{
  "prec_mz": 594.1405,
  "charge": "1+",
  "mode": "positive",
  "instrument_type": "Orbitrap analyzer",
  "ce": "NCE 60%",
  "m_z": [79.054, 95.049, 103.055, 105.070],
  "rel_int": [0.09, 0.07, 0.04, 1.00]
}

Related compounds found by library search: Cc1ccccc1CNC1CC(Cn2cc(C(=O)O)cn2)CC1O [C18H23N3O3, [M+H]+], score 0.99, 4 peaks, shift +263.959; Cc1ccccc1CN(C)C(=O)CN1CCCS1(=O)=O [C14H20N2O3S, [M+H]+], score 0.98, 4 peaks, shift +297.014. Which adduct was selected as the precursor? [M+H]+. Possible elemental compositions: C34H27NO5S2 (+0.3 ppm), C23H30ClFN3O10P (-1.5 ppm), C32H24N3O7P (-3.3 ppm), C30H29ClN3O4PS (+4.6 ppm); 400 CHNOPSFCl formulas within 5 ppm. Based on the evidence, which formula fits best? C34H27NO5S2. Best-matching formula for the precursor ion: C34H28NO5S2+. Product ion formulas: 105.070 C8H9+; 103.055 C8H7+; 95.049 C6H7O+; 79.054 C6H7+. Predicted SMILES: COc1ccc(C(=O)c2ccccc2-c2ccc3c(c2)S(=O)(=O)Cc2cc(C(=O)NCc4ccc(C)cc4)sc2-3)cc1.
